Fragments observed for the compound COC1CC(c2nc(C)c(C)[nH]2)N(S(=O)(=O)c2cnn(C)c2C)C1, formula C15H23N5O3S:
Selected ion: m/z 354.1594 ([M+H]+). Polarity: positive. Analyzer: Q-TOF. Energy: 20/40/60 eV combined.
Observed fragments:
# m/z abundance annotation
123.092 21 C7H11N2+
135.093 11 C8H11N2+
136.090 5
143.028 12 C5H7N2OS+
147.092 16 C9H11N2+
159.023 24
322.135 6 C14H20N5O2S+
354.160 100 C15H24N5O3S+
